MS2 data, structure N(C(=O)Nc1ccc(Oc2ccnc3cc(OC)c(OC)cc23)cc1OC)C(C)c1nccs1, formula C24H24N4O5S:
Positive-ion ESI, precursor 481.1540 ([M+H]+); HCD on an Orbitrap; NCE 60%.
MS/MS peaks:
58.9950 6
112.0216 100
189.0788 71
190.0501 7
230.0817 8
267.0773 10
309.0874 8
312.1112 30
323.0664 11
337.0825 22
338.0903 82
353.1136 71
